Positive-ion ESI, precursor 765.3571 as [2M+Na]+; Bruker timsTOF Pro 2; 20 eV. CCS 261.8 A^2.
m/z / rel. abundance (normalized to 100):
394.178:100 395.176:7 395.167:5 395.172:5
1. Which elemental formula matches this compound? C20H25N3O4
